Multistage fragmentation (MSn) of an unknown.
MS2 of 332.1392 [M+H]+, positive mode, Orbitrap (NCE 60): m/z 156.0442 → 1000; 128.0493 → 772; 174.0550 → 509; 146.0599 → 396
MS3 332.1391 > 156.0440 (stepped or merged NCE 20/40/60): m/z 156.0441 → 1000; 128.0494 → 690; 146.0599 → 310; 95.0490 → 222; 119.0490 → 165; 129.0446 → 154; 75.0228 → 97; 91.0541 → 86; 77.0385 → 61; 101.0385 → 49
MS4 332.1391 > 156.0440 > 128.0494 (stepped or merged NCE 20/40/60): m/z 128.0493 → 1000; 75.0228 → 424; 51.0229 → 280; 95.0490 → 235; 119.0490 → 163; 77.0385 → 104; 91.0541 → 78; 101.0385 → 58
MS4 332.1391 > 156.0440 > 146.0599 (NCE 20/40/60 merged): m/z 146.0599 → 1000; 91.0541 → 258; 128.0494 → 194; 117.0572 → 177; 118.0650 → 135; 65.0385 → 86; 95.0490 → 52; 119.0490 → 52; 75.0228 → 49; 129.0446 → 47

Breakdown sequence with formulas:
C20H18N3O2+ -(C10H12N2O)-> C10H6NO+ -(CO)-> C9H6N+
Question: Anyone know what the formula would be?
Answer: C20H17N3O2
Question: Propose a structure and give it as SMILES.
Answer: NC(=O)c1cccc2c1CCCN2C(=O)c1cccc2cccnc12
Question: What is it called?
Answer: 1-(quinoline-8-carbonyl)-1,2,3,4-tetrahydroquinoline-5-carboxamide
